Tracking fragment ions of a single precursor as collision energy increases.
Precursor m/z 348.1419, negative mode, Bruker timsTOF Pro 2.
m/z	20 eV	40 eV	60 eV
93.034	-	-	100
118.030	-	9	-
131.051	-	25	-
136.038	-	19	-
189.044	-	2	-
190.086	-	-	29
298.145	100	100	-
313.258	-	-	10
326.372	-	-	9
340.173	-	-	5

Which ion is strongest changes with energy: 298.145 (C18H20NO3-) at the low end, 93.034 (C6H5O-) at the high end.
1. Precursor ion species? [M-H]-
2. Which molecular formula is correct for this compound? C19H21F2NO3
3. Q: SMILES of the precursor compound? FC(F)Oc1ccccc1C(=O)NCC(C)(CO)Cc1ccccc1
4. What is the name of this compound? N-(2-benzyl-3-hydroxy-2-methylpropyl)-2-(difluoromethoxy)benzamide
